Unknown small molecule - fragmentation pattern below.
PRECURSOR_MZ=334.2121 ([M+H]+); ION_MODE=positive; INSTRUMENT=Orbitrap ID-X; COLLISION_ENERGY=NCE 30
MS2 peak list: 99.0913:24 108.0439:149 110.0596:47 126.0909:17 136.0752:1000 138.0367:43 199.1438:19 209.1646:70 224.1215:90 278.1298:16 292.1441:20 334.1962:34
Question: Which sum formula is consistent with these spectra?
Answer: C18H27N3O3
Question: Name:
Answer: 2-(1-ACETYLPIPERIDIN-4-YL)-N-[(2-ETHOXYPYRIDIN-3-YL)METHYL]-N-METHYLACETAMIDE
Question: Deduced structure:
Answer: CCOc1ncccc1CN(C)C(=O)CC1CCN(C(C)=O)CC1
